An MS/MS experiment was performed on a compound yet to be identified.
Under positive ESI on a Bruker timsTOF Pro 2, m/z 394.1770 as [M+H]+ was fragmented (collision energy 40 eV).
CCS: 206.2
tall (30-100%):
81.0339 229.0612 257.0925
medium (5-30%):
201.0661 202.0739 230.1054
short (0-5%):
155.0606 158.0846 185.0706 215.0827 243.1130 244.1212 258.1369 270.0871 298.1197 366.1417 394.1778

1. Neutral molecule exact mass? 393.1689
2. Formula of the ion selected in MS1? C22H24N3O4+
3. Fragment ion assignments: 257.0925 C14H13N2O3+, 229.0612 C12H9N2O3+, 81.0339 C5H5O+
4. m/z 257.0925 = C14H13N2O3+
5. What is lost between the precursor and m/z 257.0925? C8H11NO
6. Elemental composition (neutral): C22H23N3O4
7. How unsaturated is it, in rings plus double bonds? 13
8. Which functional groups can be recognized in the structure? ester, amide, benzene ring, furan, pyrazole
9. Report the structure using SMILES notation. CCOC(=O)c1cnn(-c2ccc(C(=O)N(Cc3ccco3)C3CC3)cc2)c1C
